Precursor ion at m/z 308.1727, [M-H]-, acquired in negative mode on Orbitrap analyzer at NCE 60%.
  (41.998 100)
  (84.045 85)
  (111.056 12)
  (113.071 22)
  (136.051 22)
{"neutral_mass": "309.1801", "formula": "C14H23N5O3", "precursor_ion": "C14H22N5O3-", "fragments": "136.051 C6H6N3O-, 113.071 C5H9N2O-, 111.056 C5H7N2O-, 84.045 C4H6NO-, 41.998 CNO-", "rdbe": "6", "smiles": "COCCn1nc(C)c(NC(=O)N2CCNC(=O)C2C)c1C", "name": "N-[1-(2-methoxyethyl)-3,5-dimethyl-1H-pyrazol-4-yl]-2-methyl-3-oxopiperazine-1-carboxamide"}
